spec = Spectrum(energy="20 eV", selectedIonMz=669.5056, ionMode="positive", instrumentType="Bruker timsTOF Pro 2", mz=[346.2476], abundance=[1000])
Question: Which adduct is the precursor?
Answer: [2M+Na]+
Question: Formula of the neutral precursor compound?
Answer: C18H33N3O2
